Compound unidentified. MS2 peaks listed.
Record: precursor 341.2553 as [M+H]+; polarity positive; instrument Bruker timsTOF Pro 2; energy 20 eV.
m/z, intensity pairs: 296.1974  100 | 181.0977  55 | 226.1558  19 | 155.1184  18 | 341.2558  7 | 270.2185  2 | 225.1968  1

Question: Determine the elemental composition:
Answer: C17H32N4O3
Question: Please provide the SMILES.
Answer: O=C(CN1CCC(CN2CC(C)OC(C)C2)CC1)NC(=O)NCC
